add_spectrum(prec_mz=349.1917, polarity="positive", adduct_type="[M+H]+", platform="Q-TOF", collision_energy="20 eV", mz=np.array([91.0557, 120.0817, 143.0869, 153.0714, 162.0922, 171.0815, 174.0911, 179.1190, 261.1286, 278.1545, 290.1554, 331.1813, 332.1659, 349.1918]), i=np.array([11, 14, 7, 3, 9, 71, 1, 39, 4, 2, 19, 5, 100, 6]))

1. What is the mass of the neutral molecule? 348.1838
2. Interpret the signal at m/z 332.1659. C22H22NO2+
3. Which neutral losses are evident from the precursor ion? H3N (ammonia) to 332.1659
4. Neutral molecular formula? C22H24N2O2
5. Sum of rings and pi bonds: 12
6. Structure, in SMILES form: NC(=O)CCN(Cc1ccccc1)C(=O)C1CC12CCc1ccccc12
